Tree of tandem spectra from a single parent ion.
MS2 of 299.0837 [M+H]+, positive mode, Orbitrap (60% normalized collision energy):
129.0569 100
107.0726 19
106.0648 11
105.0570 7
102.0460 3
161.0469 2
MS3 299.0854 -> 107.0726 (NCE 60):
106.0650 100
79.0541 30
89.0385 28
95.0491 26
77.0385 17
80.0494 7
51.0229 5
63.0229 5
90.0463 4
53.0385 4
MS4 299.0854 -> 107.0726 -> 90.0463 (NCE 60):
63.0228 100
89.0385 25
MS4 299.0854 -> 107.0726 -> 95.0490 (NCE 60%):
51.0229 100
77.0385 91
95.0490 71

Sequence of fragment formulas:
C16H15N2O2S+ -(C9H6NO2S)-> C7H9N+ -(H3N)-> C7H6+
Q: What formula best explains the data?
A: C16H14N2O2S
Q: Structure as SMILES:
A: Cc1ccccc1NS(=O)(=O)c1cccc2ncccc12
